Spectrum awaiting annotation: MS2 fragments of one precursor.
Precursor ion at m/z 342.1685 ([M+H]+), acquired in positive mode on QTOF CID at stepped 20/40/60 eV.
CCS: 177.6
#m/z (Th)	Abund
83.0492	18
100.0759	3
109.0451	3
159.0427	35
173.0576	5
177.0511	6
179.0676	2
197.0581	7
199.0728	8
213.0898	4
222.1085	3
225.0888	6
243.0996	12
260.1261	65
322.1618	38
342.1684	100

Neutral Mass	341.1603
Precursor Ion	C18H23F3NO2+
Fragments	322.1618 C18H22F2NO2+, 260.1261 C13H17F3NO+, 243.0996 C13H14F3O+, 225.0888 C13H12F3+, 199.0728 C11H10F3+, 197.0581 C11H8F3+, 159.0427 C8H6F3+, 83.0492 C5H7O+
Neutral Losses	FH (hydrogen fluoride) to 322.1618
Formula	C18H22F3NO2
Rdbe	7
Groups	amide, benzene ring, trifluoromethyl
Smiles	O=C(NCC1(c2cccc(C(F)(F)F)c2)CCOCC1)C1CCC1
